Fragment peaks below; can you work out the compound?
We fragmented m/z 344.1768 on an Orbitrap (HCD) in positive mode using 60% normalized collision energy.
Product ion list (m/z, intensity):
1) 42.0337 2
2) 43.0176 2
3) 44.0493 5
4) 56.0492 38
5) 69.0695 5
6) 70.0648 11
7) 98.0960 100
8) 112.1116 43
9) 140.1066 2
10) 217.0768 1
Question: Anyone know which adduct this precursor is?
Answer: [M+H]+
Question: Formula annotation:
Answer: C19H22FN3O2
Question: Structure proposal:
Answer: Cc1cc(OCC(=O)N2CCC(C)CC2)nc(-c2ccc(F)cc2)n1
Question: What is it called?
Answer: 2-{[2-(4-FLUOROPHENYL)-6-METHYLPYRIMIDIN-4-YL]OXY}-1-(4-METHYLPIPERIDIN-1-YL)ETHAN-1-ONE
